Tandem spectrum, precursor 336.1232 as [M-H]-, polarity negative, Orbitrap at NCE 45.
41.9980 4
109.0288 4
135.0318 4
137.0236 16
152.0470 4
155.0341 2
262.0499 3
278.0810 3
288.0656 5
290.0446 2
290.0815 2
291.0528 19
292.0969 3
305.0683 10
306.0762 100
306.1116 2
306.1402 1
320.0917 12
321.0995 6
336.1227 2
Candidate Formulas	C14H20N5O3P (+0.3 ppm), C13H21F6NS (+1.7 ppm), C18H21F2NOS (-2.1 ppm), C20H19NO4 (-2.8 ppm), C9H20F4N5O2P (+4.2 ppm); 29 CHNOPSFCl formulas within 5 ppm
Formula	C20H19NO4
Fragments	321.0995 C19H15NO4-; 320.0917 C19H14NO4-; 306.0762 C18H12NO4-; 305.0683 C18H11NO4-; 292.0969 C18H14NO3-; 288.0656 C18H10NO3-; 152.0470 C8H8O3-; 41.9980 CNO-
Diagnostic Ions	41.9980 = cyanate
Rdbe	12
Smiles	COc1cc(C(=O)Nc2ccc3ccccc3c2)cc(OC)c1OC
